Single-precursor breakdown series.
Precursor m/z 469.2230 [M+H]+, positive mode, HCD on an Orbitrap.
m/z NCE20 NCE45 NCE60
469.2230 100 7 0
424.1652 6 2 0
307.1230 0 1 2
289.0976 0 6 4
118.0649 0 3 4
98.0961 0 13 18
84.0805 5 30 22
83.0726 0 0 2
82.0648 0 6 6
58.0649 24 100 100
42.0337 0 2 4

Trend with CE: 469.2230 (C28H29N4O3+) dominant early, 58.0649 (C3H8N+) dominant late.
{"fragments": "58.0649 C3H8N+", "formula": "C28H28N4O3", "smiles": "CN(C)CC1CCn2cc(c3ccccc32)C2=C(C(=O)NC2=O)c2cn(c3ccccc23)CCO1", "name": "Ruboxistaurin"}
